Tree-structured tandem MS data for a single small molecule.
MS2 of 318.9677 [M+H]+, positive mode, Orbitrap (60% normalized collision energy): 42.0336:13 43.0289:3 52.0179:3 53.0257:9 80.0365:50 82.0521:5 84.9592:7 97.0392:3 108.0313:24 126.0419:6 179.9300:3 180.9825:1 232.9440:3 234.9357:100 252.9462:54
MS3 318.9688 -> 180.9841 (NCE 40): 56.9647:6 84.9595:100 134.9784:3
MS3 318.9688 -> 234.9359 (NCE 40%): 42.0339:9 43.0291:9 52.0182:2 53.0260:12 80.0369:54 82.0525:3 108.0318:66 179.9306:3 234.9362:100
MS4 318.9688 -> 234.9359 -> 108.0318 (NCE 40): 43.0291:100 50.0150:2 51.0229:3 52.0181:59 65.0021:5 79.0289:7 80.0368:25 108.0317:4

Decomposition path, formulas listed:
C8H8IN4O2+ -(C3H4N2O)-> C5H4IN2O+ -(I)-> C5H4N2O+
1. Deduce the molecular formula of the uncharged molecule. C8H7IN4O2
2. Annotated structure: Cn1cc(I)c(C(=O)Nc2ccon2)n1
